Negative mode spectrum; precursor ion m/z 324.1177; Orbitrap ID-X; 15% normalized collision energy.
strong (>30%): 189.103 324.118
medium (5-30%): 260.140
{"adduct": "[M-H]-", "candidate_formulas": "C18H19N3OS (+0.3 ppm), C10H20F5N3OS (+0.8 ppm), C9H20ClN7O4 (-4.8 ppm); 21 CHNOPSFCl formulas within 5 ppm", "formula": "C18H19N3OS", "precursor_ion": "C18H18N3OS-", "fragments": "189.103 C11H13N2O-", "smiles": "O=C(c1ccc(NC(=S)Nc2ccccc2)cc1)N1CCCC1"}
